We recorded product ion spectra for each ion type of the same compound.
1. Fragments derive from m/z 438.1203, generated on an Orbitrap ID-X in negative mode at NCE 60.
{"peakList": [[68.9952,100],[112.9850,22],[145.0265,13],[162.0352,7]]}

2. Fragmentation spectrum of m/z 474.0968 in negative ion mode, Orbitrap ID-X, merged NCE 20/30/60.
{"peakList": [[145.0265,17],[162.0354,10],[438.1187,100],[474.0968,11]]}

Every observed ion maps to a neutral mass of 439.1276 from 438.1203 as [M-H]-, 439.1274 from 474.0968 as [M+Cl]-.
- So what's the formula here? C21H21ClF3N3O2
- Which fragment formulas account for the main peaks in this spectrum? from the [M+Cl]- precursor, 438.1187 C21H20ClF3N3O2-, 145.0265 C7H4F3-
- Structure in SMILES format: O=C(CNC(=O)c1cccc(C(F)(F)F)c1)NC1CCN(Cc2ccc(Cl)cc2)C1
- Compound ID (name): CCR2 antagonist 4
